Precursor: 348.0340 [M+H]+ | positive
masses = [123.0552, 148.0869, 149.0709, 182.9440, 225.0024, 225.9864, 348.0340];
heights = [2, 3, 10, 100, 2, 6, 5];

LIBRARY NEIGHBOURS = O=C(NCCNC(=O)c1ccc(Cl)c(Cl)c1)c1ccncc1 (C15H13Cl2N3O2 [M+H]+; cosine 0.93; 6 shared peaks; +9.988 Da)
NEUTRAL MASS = 347.0269
FORMULA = C15H14BrN3O2
SMILES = N(CCNC(=O)c1ccncc1)C(=O)c1ccccc1Br
INSTRUMENT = Orbitrap ID-X
COLLISION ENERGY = NCE 30%
